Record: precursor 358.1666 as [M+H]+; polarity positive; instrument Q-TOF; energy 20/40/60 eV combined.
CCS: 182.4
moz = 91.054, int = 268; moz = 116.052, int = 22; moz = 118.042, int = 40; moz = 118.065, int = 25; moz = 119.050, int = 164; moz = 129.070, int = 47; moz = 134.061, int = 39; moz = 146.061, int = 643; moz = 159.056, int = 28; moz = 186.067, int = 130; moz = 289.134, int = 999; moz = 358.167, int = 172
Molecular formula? C21H19N5O. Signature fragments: 91.054 = benzyl/tropylium. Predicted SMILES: N#CC1CN(C(=O)c2ccccc2Cn2cncn2)CC1c1ccccc1.
